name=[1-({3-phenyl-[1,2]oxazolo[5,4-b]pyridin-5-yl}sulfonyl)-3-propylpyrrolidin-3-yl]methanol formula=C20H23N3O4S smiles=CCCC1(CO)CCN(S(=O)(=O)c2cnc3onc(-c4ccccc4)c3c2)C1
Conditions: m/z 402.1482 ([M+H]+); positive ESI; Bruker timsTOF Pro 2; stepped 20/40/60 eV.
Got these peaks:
- Big peaks, >30%: 140.050, 168.048 [C8H10NOS+], 197.072 [C12H9N2O+], 213.067, 261.034, 384.139 [C20H22N3O3S+], 402.150 [C20H24N3O4S+]
- Mid-size peaks, 5-30%: 128.050, 142.123 [C8H16NO+], 195.056 [C12H7N2O+], 211.051, 259.018
